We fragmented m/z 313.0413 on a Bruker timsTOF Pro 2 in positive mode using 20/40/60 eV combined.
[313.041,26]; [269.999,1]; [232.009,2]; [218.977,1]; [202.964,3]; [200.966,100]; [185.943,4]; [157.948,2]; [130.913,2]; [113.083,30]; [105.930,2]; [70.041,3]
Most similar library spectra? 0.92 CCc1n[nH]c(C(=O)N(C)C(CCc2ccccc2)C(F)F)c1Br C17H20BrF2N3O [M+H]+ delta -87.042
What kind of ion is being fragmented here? [M+H]+
Molecular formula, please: C10H13BrN6O
Composition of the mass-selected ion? C10H14BrN6O+
For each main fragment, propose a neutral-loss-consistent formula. 200.966 C6H6BrN2O+, 113.083 C4H9N4+, 70.041 C2H4N3+
Substructure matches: amide; pyrazole; aryl bromide
Give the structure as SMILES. CCc1n[nH]c(C(=O)N(C)Cc2nnc[nH]2)c1Br
Known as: 4-bromo-3-ethyl-N-methyl-N-[(4H-1,2,4-triazol-3-yl)methyl]-1H-pyrazole-5-carboxamide
